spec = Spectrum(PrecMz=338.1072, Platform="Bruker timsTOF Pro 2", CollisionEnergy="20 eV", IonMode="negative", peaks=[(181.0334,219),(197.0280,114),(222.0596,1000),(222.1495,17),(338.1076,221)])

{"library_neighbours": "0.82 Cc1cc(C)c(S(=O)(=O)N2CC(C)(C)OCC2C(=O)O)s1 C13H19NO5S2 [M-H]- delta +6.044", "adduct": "[M-H]-", "neutral_mass": "339.1140", "candidate_formulas": "C16H21NO5S (+1.3 ppm), C10H19F5N3O2P (+2.9 ppm), C9H16ClF2N9O (+3.1 ppm), C13H19F2NO7 (+4.5 ppm), C17H22FNOS2 (+5.3 ppm); 64 CHNOPSFCl formulas within 10 ppm", "formula": "C16H21NO5S", "precursor_ion": "C16H20NO5S-", "fragments": "222.0596 C11H12NO2S-; 181.0334 C9H9O2S-", "rdbe": "7", "smiles": "O1CC(C(=O)O)N(S(=O)(=O)c2ccc(C3CC3)cc2)CC1(C)C"}
